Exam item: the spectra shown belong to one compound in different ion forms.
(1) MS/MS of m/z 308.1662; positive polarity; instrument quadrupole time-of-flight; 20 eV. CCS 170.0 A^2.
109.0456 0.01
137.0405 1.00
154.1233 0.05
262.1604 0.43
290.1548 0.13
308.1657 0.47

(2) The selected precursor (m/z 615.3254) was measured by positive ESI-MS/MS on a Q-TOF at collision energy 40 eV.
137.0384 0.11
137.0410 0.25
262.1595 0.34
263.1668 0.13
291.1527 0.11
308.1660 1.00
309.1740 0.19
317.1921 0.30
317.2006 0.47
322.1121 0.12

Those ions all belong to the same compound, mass 307.1589 from 308.1662 as [M+H]+, 307.1591 from 615.3254 as [2M+H]+.
{"formula": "C17H22FNO3", "fragments": "from the [2M+H]+ precursor, 308.1660 C17H23FNO3+", "smiles": "C(=O)(O)C(C)(C)C1CCCN(C(=O)c2ccc(F)c(C)c2)C1"}
